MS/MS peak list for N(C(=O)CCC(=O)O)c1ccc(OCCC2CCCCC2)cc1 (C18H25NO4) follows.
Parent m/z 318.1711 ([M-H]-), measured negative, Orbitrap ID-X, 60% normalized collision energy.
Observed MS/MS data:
m/e | abundance
189.042 | 4
163.063 | 32
161.047 | 8
134.024 | 100
107.037 | 24
99.008 | 14
55.018 | 4
